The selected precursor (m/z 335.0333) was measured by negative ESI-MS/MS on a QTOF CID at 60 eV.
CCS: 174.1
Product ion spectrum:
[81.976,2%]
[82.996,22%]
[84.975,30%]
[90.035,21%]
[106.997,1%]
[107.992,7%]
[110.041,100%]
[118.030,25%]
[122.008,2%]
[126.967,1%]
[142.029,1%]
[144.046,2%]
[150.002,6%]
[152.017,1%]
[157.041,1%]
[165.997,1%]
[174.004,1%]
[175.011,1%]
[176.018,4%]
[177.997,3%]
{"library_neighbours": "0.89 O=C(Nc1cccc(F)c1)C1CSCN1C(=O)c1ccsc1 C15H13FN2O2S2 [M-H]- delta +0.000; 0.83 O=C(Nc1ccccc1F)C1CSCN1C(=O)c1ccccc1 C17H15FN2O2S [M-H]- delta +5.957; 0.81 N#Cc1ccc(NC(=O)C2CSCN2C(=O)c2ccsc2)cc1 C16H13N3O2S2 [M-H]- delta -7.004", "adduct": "[M-H]-", "candidate_formulas": "C13H7F3N6S (+0.2 ppm), C15H13FN2O2S2 (+1.0 ppm), C12H14F2N2O3S2 (-2.4 ppm), C9H16Cl2F2N4OS (+4.7 ppm), C8H14F2N2O8S (-9.9 ppm); 123 CHNOPSFCl formulas within 10 ppm", "formula": "C15H13FN2O2S2", "rdbe": "10", "smiles": "O=C(Nc1ccccc1F)C1CSCN1C(=O)c1ccsc1"}
